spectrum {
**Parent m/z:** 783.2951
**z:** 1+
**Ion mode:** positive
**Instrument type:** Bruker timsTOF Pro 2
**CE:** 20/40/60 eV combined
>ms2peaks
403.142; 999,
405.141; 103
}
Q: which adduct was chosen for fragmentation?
[2M+Na]+
Enter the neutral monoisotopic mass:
380.1518
Composition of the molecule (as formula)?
C17H24N4O4S
